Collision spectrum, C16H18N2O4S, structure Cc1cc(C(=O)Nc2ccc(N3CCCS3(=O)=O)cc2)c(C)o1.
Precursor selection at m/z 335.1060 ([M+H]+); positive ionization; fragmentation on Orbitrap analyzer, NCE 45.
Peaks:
strong (>30%): 123.044
medium (5-30%): 97.065 145.076 211.054 243.114 269.130
weak (<5%): 56.049 81.033 96.044 147.092
